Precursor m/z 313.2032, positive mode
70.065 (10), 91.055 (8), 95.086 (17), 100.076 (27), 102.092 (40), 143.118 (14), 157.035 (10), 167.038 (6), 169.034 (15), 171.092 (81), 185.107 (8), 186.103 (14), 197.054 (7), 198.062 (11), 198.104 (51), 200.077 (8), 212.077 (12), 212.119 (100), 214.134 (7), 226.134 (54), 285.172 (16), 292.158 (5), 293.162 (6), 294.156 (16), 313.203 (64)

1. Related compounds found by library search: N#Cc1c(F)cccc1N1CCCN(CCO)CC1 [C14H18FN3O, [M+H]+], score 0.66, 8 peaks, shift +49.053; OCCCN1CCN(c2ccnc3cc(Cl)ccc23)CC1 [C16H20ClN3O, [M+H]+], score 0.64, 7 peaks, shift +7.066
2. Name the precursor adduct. [M+H]+
3. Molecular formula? C18H24N4O
4. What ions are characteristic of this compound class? 91.055 = benzyl/tropylium
5. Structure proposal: OCCN1CCCN(c2ccnc(Cc3ccccc3)n2)CC1
6. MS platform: Bruker timsTOF Pro 2
7. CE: 40 eV
8. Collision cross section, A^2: 177.3
